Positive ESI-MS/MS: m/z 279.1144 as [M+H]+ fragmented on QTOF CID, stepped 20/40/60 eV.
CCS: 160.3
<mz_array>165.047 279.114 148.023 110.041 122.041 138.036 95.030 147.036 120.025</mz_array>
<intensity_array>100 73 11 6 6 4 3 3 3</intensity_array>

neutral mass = 278.1067
formula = C14H15FN2O3
groups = alcohol; benzene ring; pyrimidine; aryl fluoride
smiles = c1(=O)c2cc(F)ccc2ncn1CC1(O)CCCOC1
